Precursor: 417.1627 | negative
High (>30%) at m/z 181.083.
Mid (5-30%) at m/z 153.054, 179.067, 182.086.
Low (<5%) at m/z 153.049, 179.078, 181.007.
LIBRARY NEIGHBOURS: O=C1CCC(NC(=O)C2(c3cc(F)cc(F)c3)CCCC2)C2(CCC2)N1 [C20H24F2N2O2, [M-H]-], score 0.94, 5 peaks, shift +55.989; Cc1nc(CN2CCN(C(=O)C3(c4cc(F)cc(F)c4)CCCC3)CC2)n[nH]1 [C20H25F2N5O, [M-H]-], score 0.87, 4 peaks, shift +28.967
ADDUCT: [M+HCOO]-
FORMULA: C21H22F2N2O2
PRECURSOR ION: C22H23F2N2O4-
RDBE: 11
SMILES: CC(=O)Nc1ccc(CNC(=O)C2(c3cc(F)cc(F)c3)CCCC2)cc1
INSTRUMENT: Bruker timsTOF Pro 2
COLLISION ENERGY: 40 eV
CCS: 274.4
